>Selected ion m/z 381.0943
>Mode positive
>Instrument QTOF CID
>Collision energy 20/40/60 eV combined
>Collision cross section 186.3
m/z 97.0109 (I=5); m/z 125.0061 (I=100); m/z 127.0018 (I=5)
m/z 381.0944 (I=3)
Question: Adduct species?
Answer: [M+H]+
Question: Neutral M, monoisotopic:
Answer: 380.0864
Question: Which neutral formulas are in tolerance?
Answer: C10H22Cl2N4O7 (+1.2 ppm), C17H20N2O4S2 (+1.5 ppm), C14H18F6O3S (-2.8 ppm); 175 CHNOPSFCl formulas within 10 ppm
Question: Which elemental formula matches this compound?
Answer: C17H20N2O4S2
Question: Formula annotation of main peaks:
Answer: 125.0061 C6H5OS+; 97.0109 C5H5S+
Question: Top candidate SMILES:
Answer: COc1ccc(S(=O)(=O)N2CCN(C(=O)c3sccc3C)CC2)cc1
